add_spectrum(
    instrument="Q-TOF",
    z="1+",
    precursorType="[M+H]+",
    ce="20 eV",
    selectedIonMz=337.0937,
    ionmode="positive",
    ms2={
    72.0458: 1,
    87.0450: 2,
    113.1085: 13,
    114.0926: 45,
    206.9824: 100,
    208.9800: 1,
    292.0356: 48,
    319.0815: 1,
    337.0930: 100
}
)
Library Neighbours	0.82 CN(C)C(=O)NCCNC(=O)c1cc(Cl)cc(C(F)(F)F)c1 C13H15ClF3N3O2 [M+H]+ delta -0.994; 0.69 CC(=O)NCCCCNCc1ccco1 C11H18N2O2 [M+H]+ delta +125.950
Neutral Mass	336.0852
Candidate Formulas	C14H16ClF3N2O2 (+3.5 ppm), C13H20O8S (-4.4 ppm), C11H14F2N4O6 (-5.1 ppm); 94 CHNOPSFCl formulas within 10 ppm
Formula	C14H16ClF3N2O2
Smiles	CN(C)C(=O)CCCNC(=O)c1cc(Cl)cc(C(F)(F)F)c1
